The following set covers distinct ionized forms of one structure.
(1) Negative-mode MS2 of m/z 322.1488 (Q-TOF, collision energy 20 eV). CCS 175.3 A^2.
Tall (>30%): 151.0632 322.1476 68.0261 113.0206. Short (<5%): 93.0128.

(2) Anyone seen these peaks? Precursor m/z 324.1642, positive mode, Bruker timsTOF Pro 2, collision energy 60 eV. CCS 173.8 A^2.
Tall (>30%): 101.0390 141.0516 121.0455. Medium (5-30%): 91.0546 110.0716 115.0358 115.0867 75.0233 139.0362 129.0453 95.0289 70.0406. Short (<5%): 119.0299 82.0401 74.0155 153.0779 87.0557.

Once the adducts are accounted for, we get 323.1561 from 322.1488 as [M-H]-; 323.1569 from 324.1642 as [M+H]+.
1. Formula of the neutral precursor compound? C15H19F2N5O
2. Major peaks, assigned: from the [M-H]- precursor, 151.0632 C6H7N4O-, 113.0206 C6H3F2-, 68.0261 C2H2N3-
3. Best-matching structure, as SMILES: CC(c1ccc(F)c(F)c1)N(C)C(=O)NCCCn1cncn1
